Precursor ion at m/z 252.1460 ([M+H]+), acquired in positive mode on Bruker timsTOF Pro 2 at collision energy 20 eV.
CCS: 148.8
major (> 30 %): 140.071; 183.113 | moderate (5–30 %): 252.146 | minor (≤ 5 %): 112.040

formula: C11H17N5O2
precursor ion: C11H18N5O2+
smiles: c1ncn(CCCNC(=O)C2CC(=O)N(C)C2)n1
